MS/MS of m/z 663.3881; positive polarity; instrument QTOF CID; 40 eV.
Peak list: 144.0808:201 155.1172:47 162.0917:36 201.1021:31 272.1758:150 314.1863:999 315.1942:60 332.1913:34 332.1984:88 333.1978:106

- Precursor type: [2M+H]+
- Formula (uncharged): C18H25N3O3
- Structure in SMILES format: CC(=O)NC1CCCN(C(=O)CN2CCc3ccc(CO)cc32)C1
